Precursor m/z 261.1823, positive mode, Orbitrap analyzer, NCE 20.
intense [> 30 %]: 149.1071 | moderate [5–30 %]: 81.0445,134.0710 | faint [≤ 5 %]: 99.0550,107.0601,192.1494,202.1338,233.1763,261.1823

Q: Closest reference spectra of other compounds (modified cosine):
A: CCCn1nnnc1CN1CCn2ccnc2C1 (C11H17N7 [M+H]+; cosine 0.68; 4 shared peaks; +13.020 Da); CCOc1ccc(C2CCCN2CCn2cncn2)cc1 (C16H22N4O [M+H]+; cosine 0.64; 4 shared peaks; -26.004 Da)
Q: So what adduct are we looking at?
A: [M+H]+
Q: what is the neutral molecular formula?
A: C13H20N6
Q: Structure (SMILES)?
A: CNCc1cn(Cc2ccn(C3CCCC3)n2)nn1
